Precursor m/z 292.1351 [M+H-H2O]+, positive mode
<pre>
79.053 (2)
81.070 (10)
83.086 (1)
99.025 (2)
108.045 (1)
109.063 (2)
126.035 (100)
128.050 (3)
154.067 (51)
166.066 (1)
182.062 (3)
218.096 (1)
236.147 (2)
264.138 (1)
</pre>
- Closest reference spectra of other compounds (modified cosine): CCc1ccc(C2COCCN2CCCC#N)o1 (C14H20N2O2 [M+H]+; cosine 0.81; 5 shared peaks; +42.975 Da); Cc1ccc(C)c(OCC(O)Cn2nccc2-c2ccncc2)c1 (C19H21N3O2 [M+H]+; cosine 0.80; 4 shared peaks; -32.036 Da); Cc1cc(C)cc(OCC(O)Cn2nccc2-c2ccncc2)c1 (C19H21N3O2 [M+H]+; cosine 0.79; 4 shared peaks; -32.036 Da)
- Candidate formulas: C9H17F6N5 (-1.4 ppm), C16H20FNO4 (+2.4 ppm), C9H17F2N7O3 (+7.4 ppm), C13H24FNO4S (-8.5 ppm); 29 CHNOPSFCl formulas within 10 ppm
- what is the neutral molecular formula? C16H20FNO4
- Calculate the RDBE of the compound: 7
- Molecular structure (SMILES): CCOc1ccc(NC(=O)C2CCCC(C(=O)O)C2)c(F)c1
- MS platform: Bruker timsTOF Pro 2
- CE: 40 eV
- Collision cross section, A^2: 169.3
